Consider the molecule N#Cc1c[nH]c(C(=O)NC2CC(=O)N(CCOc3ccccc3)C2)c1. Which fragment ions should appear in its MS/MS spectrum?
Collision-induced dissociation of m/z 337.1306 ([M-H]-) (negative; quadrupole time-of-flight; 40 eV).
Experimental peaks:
91.0305 100 C5H3N2-
93.0346 6 C6H5O-
116.0250 4 C6H2N3-
134.0364 73 C6H4N3O-
